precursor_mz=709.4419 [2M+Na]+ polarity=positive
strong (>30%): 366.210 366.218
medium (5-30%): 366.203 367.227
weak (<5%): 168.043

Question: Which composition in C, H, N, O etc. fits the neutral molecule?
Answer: C20H29N3O2
Question: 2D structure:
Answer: CN(Cc1ccccc1N1CCCC1)C(=O)CNC(=O)C1CCCC1
Question: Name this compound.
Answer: 2-(cyclopentylformamido)-N-methyl-N-{[2-(pyrrolidin-1-yl)phenyl]methyl}acetamide
Question: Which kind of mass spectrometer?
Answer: Bruker timsTOF Pro 2
Question: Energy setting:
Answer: 20 eV
Question: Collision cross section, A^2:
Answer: 279.5
